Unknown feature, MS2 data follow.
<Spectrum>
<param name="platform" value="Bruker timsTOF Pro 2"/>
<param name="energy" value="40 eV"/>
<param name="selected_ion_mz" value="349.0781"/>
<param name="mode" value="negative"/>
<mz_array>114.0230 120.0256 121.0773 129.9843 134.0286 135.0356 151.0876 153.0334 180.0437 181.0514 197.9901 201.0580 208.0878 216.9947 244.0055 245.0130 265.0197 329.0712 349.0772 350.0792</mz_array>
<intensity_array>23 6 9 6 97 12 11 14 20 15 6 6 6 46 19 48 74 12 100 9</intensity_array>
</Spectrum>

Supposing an [M-H]- ion, M works out to 349.0781 + 1.0073 = 350.0854 Da.
Of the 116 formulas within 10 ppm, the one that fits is C15H15FN4O3S (+1.4 ppm, RDBE 10).
Major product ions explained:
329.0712 C15H13N4O3S-, loss of hydrogen fluoride (FH)
265.0197 C10H6FN4O2S-, loss of C5H8O
245.0130 C10H5N4O2S-, loss of C5H9FO
197.9901 C7H3FN2O2S-, loss of C8H11N2O
151.0876 C8H11N2O-, loss of C7H3FN2O2S
129.9843 C3H2N2O2S-, loss of C12H12FN2O
121.0773 C7H9N2-, loss of C8H5FN2O3S
Record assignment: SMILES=N#Cc1ccc(F)c(NS(=O)(=O)c2cnn(C3CCOCC3)c2)c1; formula=C15H15FN4O3S
